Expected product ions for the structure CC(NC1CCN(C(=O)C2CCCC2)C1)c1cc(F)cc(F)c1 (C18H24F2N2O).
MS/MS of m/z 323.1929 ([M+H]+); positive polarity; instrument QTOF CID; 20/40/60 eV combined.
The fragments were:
mass/charge	rel. int.
69.0700	17
70.0657	21
75.0229	7
87.0919	54
95.0294	3
97.0649	4
101.0389	41
121.0453	31
129.0451	4
141.0517	77
166.1233	2
183.1501	100
227.1363	20
323.1936	51
